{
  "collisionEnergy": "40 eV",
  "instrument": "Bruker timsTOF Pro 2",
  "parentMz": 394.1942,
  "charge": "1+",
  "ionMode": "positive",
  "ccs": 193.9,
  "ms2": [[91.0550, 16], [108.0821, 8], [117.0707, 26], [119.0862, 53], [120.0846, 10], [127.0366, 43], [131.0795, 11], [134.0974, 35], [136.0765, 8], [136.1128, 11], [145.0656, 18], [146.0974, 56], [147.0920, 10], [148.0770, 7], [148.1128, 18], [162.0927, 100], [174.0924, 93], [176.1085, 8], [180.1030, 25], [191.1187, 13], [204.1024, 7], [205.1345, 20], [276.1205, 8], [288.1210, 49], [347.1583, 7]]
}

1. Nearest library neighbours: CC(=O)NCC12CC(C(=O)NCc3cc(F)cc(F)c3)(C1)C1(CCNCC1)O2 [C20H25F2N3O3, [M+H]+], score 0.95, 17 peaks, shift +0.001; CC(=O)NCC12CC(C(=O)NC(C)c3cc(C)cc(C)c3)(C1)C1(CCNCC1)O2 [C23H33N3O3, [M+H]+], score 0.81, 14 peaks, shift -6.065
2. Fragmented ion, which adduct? [M+H]+
3. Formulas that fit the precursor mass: C20H25F2N3O3 (+1.3 ppm), C13H22F3N9O2 (+5.3 ppm), C20H28ClF4N (+5.8 ppm); 80 CHNOPSFCl formulas within 10 ppm
4. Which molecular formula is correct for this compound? C20H25F2N3O3
5. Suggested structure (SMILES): c1ccc(CNC(=O)C23CC(CNC(C)=O)(C2)OC32CCNCC2)c(F)c1F
